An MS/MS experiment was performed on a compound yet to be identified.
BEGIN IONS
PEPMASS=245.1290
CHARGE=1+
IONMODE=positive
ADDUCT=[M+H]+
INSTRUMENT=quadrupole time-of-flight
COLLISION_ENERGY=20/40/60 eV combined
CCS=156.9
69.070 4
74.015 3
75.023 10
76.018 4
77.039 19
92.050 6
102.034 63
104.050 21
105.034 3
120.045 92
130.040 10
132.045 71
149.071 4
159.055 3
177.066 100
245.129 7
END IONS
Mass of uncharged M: 244.1212
Give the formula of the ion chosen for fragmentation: C14H17N2O2+
Fragment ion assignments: 177.066 C9H9N2O2+, 132.045 C8H6NO+, 120.045 C7H6NO+, 104.050 C7H6N+, 102.034 C7H4N+
The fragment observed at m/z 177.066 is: C9H9N2O2+
How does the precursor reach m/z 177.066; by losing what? C5H8
Characteristic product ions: 77.039 = phenyl
Identify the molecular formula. C14H16N2O2
Note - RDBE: 8
Predicted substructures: amide; nitrile; benzene ring
Structure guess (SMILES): N#Cc1ccccc1OCC(=O)NC1CCCC1
